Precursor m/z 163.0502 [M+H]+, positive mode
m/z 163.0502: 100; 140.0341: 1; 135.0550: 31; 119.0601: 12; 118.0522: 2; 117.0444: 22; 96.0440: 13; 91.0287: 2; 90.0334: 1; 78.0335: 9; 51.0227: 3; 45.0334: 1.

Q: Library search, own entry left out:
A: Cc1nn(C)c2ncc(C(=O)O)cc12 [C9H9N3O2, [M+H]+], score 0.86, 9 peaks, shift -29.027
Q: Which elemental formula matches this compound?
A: C8H6N2O2
Q: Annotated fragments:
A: 135.0550 C7H7N2O+, 119.0601 C7H7N2+, 117.0444 C7H5N2+
Q: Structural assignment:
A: c1c(C(=O)O)ccc2nccn12
Q: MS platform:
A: Orbitrap ID-X
Q: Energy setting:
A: NCE 20/45/60 merged
